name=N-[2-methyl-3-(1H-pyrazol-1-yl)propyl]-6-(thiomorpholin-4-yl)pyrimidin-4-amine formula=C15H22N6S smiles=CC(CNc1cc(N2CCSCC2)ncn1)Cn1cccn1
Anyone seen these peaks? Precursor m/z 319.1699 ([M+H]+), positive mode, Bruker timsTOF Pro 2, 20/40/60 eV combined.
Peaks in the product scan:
strong (>30%): 209.086 [C9H13N4S+] 251.133 [C12H19N4S+] 319.170 [C15H23N6S+]
medium (5-30%): 81.045 [C4H5N2+] 123.090 135.067 [C6H7N4+] 153.030 177.114 [C9H13N4+] 181.055 [C7H9N4S+]
weak (<5%): 149.084
